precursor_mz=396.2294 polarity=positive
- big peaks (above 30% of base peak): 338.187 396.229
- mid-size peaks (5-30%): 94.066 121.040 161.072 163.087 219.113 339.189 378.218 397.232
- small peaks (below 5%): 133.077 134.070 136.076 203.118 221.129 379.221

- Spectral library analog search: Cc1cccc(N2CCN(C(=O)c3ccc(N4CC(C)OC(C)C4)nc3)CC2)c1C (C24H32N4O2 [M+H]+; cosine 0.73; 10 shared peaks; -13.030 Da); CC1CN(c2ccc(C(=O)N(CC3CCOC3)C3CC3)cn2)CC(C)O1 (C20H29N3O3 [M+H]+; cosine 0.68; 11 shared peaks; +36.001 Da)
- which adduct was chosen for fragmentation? [M+H]+
- MONOISOTOPIC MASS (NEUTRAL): 395.2209
- Formulas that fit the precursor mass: C17H35Cl2N5O (+0.7 ppm), C23H29N3O3 (+3.1 ppm), C15H33N5O5S (+4.8 ppm); 53 CHNOPSFCl formulas within 10 ppm
- Formula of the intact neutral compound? C23H29N3O3
- Parent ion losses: H2O (water) to 378.218
- SMILES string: CC1CN(c2ccc(C(=O)N3CC(C)OC(c4ccccc4)C3)cn2)CC(C)O1
- Which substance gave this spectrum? 4-[6-(2,6-dimethylmorpholin-4-yl)pyridine-3-carbonyl]-2-methyl-6-phenylmorpholine
- Instrument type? Bruker timsTOF Pro 2
- CE: 20/40/60 eV combined
- CCS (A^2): 208.8
